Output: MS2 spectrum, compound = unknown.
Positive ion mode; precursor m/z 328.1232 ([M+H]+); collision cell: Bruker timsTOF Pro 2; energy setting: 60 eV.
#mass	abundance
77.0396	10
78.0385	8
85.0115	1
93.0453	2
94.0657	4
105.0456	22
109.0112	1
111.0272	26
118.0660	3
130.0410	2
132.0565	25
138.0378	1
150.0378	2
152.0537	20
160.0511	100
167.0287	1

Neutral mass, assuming [M+H]+: 328.1232 - 1.0073 = 327.1159 Da.
Got 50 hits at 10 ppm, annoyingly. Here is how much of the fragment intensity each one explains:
C16H17N5OS +1.7 ppm, 100%
C13H18FN5O2S -1.8 ppm, 100%
C14H22N3O2PS -3.4 ppm, 100%
C15H22ClN3OS -3.9 ppm, 100%
Coverage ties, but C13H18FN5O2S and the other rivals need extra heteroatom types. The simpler C16H17N5OS is right (+1.7 ppm; RDBE 11).
Breaking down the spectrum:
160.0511 C8H6N3O+, loss of C8H12N2S
152.0537 C8H10NS+, loss of C8H8N4O
132.0565 C7H6N3+, loss of C9H12N2OS
111.0272 C6H7S+, loss of C10H11N5O
Which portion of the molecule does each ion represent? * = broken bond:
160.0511 *C(=O)c1cnn2ccc(C)nc12
152.0537 *C1CCCc2nc(C)sc21
132.0565 *c1cnn2ccc(C)nc12
So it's Cc1ccn2ncc(C(=O)NC3CCCc4nc(C)sc43)c2n1, which fits C16H17N5OS.
